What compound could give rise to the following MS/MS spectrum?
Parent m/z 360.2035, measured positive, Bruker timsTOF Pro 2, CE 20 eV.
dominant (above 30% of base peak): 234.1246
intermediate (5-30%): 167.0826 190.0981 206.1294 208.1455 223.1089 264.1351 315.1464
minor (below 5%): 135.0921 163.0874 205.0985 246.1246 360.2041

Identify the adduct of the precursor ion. [M+H]+
Anyone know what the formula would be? C18H25N5O3
Connectivity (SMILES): CCc1onc(C)c1NC(=O)C1CC(=O)N(CC)C1c1cnn(C)c1C
